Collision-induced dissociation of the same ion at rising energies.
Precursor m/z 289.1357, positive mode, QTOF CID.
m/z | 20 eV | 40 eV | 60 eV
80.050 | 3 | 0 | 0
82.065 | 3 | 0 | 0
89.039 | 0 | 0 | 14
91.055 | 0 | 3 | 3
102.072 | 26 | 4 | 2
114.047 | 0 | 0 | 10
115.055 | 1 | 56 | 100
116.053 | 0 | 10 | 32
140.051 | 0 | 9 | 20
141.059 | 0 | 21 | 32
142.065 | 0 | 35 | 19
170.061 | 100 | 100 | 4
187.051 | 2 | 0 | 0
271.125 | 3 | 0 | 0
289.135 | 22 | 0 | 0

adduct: [M+H]+
fragments: 142.065 C10H8N+, 115.055 C9H7+, 114.047 C9H6+, 102.072 C5H9FN+, 89.039 C7H5+
formula: C16H17FN2O2
smiles: N#CC1(c2ccc(C(=O)N3CC(F)CC3CO)cc2)CC1
